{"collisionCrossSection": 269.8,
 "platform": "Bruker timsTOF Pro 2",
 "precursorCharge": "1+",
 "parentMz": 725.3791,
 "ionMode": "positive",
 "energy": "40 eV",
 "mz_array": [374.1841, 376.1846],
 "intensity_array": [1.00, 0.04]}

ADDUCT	[2M+Na]+
NEUTRAL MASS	351.1947
FORMULA	C21H25N3O2
FRAGMENTS	374.1841 C21H25N3NaO2+
